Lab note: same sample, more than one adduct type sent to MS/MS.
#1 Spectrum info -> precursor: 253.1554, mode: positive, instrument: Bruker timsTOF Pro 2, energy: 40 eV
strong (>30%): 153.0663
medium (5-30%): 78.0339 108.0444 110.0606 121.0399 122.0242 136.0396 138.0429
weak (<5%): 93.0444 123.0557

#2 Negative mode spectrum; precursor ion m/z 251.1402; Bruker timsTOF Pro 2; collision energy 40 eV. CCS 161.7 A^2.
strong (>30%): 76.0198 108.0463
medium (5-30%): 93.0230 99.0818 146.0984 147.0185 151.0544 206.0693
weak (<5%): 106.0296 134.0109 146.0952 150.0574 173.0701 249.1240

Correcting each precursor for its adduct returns 252.1481 from 253.1554 as [M+H]+; 252.1475 from 251.1402 as [M-H]-.
Neutral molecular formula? C13H20N2O3
Formula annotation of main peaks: from the [M+H]+ precursor, 153.0663 C7H9N2O2+, 122.0242 C6H4NO2+, 121.0399 C6H5N2O+, 108.0444 C6H6NO+, 78.0339 C5H4N+
Resolved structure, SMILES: N(C(=O)c1ccc(OC)nc1)C(C)(CO)C(C)C
